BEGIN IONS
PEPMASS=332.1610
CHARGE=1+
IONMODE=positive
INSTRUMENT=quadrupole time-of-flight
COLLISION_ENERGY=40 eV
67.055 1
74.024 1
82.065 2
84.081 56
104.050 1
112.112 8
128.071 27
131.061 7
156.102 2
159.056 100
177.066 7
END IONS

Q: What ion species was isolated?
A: [M+H]+
Q: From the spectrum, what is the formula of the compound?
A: C17H21N3O4
Q: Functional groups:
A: ester; carbamate; pyridine; piperidine; imidazole
Q: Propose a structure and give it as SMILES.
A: O=C(OCC)N1CCC(OC(=O)c2cn3ccc(C)cc3n2)CC1
